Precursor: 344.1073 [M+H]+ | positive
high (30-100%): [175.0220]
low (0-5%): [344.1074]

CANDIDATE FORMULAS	C17H17N3O3S (+2.8 ppm), C9H18F5N3O3S (+3.3 ppm), C14H21ClF3NOS (+4.6 ppm), C14H21N3O3S2 (-7.0 ppm); 80 CHNOPSFCl formulas within 10 ppm
FORMULA	C17H17N3O3S
SMILES	Cc1noc(C2CC(O)CN2C(=O)c2sc3ccccc3c2C)n1
NAME	(3R,5R)-5-(3-methyl-1,2,4-oxadiazol-5-yl)-1-(3-methyl-1-benzothiophene-2-carbonyl)pyrrolidin-3-ol
INSTRUMENT	Bruker timsTOF Pro 2
COLLISION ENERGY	20 eV
CCS	176.5
